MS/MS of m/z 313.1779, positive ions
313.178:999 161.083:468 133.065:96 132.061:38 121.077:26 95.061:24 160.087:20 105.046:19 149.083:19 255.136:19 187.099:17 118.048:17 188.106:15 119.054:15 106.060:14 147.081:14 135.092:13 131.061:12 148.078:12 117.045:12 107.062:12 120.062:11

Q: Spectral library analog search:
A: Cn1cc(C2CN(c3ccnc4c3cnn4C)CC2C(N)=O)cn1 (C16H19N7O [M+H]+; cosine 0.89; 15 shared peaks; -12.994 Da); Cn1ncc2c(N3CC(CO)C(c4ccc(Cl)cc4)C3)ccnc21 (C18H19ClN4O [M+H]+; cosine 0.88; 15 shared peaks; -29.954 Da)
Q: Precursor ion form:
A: [M+H]+
Q: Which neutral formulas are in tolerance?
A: C16H20N6O (+2.4 ppm), C21H22F2 (+5.3 ppm), C17H25FO4 (-9.8 ppm); 31 CHNOPSFCl formulas within 10 ppm
Q: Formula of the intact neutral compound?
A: C16H20N6O
Q: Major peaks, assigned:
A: 161.083 C8H9N4+
Q: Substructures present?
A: alcohol, pyridine, pyrrolidine, pyrazole
Q: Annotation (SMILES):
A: Cn1cc(C2CN(c3ccnc4c3cnn4C)CC2CO)cn1
Q: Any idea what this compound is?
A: [(3S,4R)-4-(1-methyl-1H-pyrazol-4-yl)-1-{1-methyl-1H-pyrazolo[3,4-b]pyridin-4-yl}pyrrolidin-3-yl]methanol
Q: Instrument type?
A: Bruker timsTOF Pro 2
Q: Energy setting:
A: stepped 20/40/60 eV
Q: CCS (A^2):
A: 178.0
